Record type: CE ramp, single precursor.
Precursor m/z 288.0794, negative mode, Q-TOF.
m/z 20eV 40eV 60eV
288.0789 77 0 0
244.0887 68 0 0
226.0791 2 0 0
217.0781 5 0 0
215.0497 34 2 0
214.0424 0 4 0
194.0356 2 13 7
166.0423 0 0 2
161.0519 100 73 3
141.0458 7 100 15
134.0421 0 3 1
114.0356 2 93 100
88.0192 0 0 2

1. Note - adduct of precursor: [M-H]-
2. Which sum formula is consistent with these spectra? C14H12FN3O3
3. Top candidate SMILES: O=C(NC1(C(=O)O)CC1)c1ccc(-n2cccn2)c(F)c1
4. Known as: 1-[3-fluoro-4-(1H-pyrazol-1-yl)benzamido]cyclopropane-1-carboxylic acid
